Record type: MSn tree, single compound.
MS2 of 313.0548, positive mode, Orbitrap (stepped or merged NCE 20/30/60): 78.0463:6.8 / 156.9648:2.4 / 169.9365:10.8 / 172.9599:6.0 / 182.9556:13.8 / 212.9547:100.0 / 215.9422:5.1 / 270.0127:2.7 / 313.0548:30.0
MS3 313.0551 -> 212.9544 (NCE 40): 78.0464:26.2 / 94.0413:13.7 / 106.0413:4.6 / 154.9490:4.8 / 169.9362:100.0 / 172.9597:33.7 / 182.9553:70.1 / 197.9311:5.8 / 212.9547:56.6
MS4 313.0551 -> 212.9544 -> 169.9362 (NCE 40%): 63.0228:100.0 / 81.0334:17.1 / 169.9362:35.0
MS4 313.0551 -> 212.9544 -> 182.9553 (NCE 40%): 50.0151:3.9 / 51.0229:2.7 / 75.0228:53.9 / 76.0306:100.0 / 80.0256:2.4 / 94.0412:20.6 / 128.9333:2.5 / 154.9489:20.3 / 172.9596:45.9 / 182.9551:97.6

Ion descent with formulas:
C13H18BrN2O2+ -(C5H12N2)-> C8H6BrO2+ -(C2H3O)-> C6H3BrO+
State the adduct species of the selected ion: [M+H]+. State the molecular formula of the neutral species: C13H17BrN2O2. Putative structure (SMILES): COc1ccc(Br)cc1C(=O)N1CCN(C)CC1.
